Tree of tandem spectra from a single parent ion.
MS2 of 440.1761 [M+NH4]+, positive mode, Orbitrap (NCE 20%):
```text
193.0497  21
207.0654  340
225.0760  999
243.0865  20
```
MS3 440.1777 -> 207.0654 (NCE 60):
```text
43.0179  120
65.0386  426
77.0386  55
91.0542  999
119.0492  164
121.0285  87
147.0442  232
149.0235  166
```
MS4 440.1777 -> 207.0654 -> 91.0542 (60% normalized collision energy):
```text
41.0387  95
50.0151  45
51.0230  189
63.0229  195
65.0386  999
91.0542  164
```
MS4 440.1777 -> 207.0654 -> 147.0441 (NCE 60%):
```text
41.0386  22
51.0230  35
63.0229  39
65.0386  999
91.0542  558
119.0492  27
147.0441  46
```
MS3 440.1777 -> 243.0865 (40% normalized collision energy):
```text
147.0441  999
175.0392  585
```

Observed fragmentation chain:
C17H30NO12+ -(C6H19NO8)-> C11H11O4+ -(C2H4O2)-> C9H7O2+
C17H30NO12+ -(C6H15NO6)-> C11H15O6+
MolecularFormula: C17H26O12
Q: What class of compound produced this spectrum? Prenol lipids / Terpene glycosides
Which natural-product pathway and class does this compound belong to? Terpenoids > Monoterpenoids > Iridoids monoterpenoids
2D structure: COC(=O)C1=COC(OC2OC(CO)C(O)C(O)C2O)C2C1(O)CC(O)C2(C)O
What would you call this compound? Lamiide
Anyone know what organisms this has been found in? Phyla dulcis, Phlomis linearis, Phlomis aurea and others
